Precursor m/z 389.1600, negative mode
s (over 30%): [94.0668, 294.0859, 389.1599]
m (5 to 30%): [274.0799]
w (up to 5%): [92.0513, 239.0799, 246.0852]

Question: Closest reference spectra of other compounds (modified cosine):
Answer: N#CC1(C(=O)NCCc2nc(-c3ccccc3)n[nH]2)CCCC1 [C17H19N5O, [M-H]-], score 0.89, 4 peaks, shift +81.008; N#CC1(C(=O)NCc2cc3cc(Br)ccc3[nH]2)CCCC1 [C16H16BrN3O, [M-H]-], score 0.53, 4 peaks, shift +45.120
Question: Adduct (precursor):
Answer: [M-H]-
Question: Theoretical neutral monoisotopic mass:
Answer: 390.1667
Question: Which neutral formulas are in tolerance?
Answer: C20H21F3N4O (+1.4 ppm), C11H28Cl2N8O3 (+2.9 ppm), C16H30Cl2F2N2O2 (+5.2 ppm), C16H32ClFO5S (+7.6 ppm); 110 CHNOPSFCl formulas within 10 ppm
Question: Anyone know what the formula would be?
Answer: C20H21F3N4O
Question: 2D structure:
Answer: Cc1cc(C)n(-c2ccc(CNC(=O)C3(C#N)CCCC3)c(C(F)(F)F)c2)n1
Question: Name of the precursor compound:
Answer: 1-cyano-N-{[4-(3,5-dimethyl-1H-pyrazol-1-yl)-2-(trifluoromethyl)phenyl]methyl}cyclopentane-1-carboxamide
Question: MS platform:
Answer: Bruker timsTOF Pro 2
Question: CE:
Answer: 20 eV
Question: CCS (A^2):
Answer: 201.3
